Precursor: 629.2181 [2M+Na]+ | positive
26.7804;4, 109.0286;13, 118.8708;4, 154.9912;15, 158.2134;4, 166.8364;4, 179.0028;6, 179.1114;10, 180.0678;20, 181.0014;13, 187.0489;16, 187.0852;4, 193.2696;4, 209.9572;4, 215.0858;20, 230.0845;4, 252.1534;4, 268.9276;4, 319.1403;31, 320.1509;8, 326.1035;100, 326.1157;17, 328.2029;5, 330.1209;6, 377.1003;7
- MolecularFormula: C16H18ClN3O
- Which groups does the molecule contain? amide, pyridine, pyrazole, aryl chloride
- Any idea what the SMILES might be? c1(C(=O)NCC2CC2C2CCC2)cnn2cccc(Cl)c12
- Which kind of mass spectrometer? Bruker timsTOF Pro 2
- Which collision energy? 60 eV
- Collision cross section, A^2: 254.6
